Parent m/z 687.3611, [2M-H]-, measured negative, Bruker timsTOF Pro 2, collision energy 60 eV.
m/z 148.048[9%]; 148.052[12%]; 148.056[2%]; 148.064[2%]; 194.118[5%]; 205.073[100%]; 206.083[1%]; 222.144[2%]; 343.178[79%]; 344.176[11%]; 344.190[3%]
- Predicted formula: C18H24N4O3
- Give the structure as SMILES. O=C(CCC1CCCCC1)NCC(=O)Nc1ccc2[nH]c(=O)[nH]c2c1
